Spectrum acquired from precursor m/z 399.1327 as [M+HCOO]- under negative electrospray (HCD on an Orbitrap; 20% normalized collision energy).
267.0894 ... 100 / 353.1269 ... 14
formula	C17H23ClN2O4
fragments	353.1269 C17H22ClN2O4-; 267.0894 C13H16ClN2O2-
smiles	COC(=O)CCNC(=O)C(CC(C)C)NC(=O)c1ccc(Cl)cc1
